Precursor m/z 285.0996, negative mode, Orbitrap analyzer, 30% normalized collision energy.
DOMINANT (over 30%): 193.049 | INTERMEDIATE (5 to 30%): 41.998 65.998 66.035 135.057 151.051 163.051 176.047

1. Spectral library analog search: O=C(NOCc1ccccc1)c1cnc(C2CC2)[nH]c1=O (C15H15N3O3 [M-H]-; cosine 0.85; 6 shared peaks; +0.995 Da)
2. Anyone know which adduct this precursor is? [M-H]-
3. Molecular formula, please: C14H14N4O3
4. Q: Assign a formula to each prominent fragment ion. 193.049 C8H7N3O3-, 176.047 C8H6N3O2-, 163.051 C8H7N2O2-, 151.051 C7H7N2O2-, 135.057 C7H7N2O-, 41.998 CNO-
5. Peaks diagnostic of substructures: 41.998 = cyanate
6. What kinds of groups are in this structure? amide, pyridine, pyrimidine
7. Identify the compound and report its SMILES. c1(CONC(=O)c2cc(=O)[nH]c(C3CC3)n2)cccnc1
